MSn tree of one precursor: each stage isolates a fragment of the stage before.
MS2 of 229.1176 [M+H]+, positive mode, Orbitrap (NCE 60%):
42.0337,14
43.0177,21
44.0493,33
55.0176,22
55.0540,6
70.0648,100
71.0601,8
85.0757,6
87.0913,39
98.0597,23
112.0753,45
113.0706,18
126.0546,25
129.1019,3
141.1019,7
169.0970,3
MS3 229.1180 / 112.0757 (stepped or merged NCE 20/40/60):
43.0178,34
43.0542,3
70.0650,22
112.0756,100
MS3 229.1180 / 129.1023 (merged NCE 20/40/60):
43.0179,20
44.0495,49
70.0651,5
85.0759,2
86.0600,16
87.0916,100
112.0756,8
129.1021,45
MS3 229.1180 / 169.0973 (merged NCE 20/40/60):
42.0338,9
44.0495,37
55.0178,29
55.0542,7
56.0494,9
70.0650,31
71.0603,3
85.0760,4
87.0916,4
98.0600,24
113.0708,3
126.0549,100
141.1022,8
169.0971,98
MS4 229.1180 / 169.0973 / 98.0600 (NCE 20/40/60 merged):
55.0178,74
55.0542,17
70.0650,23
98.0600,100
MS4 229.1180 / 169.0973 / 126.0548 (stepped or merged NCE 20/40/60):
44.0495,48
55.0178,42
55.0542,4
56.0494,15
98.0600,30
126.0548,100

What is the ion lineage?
C10H17N2O4+, minus C4H7NO3 gives C6H10NO+
C10H17N2O4+, minus C4H4O3 gives C6H13N2O+
C10H17N2O4+, minus C2H4O2 gives C8H13N2O2+, minus C3H5NO gives C5H8NO+
C10H17N2O4+, minus C2H4O2 gives C8H13N2O2+, minus C2H5N gives C6H8NO2+
Question: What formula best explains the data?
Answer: C10H16N2O4
Question: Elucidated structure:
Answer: N1(C(C)=O)CCN(C(=O)CCC(=O)O)CC1
